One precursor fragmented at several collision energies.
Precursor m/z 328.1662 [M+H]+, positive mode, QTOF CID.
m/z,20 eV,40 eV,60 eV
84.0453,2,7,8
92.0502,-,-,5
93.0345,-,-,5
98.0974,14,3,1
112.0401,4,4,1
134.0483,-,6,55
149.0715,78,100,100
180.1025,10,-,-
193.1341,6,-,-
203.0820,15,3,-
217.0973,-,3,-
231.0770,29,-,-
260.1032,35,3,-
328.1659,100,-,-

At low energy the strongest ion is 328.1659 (C18H22N3O3+), but at high energy 149.0715 (C8H9N2O+) outgrows it.
- What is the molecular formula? C18H21N3O3
- Any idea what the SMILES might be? CN(C(=O)C1CC(=O)N(C2CCCC2)C1)c1nc2ccccc2o1
